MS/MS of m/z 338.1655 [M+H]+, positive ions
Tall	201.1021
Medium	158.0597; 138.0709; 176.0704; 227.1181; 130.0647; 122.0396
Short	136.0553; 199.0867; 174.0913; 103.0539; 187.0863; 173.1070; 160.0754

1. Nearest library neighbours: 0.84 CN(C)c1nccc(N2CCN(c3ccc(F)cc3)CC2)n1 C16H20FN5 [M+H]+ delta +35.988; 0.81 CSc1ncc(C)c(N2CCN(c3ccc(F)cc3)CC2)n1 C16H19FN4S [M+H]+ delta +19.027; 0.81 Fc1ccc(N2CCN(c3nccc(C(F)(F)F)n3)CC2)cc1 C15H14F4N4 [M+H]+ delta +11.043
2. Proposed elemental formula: C20H20FN3O
3. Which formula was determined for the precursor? C20H21FN3O+
4. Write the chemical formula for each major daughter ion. 227.1181 C14H15N2O+; 201.1021 C12H13N2O+; 158.0597 C10H8NO+; 138.0709 C8H9FN+; 136.0553 C8H7FN+; 130.0647 C9H8N+; 122.0396 C7H5FN+
5. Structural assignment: Cc1cc(N2CCN(c3ccc(F)cc3)CC2)nc2cc(O)ccc12
6. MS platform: Orbitrap ID-X
7. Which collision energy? 60% (normalized)
